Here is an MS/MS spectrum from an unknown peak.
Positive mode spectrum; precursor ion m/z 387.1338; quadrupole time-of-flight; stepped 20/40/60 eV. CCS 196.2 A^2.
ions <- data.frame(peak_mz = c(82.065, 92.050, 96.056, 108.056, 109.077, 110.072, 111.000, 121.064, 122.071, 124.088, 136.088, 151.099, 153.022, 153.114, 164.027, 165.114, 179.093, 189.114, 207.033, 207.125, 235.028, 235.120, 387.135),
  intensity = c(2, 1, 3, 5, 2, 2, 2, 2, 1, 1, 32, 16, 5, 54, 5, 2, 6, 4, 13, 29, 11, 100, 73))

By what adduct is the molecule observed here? [M+H]+. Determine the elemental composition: C18H19ClN6O2. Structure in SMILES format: O=C(CCc1nc(-c2ccc(Cl)cc2)no1)N1CCC(c2nnc[nH]2)CC1.
